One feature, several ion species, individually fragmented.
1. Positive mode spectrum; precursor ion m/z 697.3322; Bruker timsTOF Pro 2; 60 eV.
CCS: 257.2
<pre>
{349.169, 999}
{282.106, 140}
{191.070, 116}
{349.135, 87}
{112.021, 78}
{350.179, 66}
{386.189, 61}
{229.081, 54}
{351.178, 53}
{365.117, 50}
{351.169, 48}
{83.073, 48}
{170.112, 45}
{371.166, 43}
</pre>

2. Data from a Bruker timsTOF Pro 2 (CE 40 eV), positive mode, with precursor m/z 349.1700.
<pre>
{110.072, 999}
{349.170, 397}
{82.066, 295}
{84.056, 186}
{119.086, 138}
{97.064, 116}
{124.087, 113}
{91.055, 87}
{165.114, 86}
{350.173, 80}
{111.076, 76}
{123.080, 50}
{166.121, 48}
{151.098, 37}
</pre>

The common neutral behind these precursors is 348.1625 from 697.3322 as [2M+H]+; 348.1627 from 349.1700 as [M+H]+.
Q: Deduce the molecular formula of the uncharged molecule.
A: C17H24N4O2S
Q: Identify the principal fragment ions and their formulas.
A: from the [M+H]+ precursor, 124.087 C6H10N3+; 119.086 C9H11+; 110.072 C5H8N3+; 84.056 C3H6N3+; 82.066 C5H8N+
Q: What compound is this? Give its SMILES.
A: CC(C)c1cccc(S(=O)(=O)N2CCC(c3nncn3C)CC2)c1
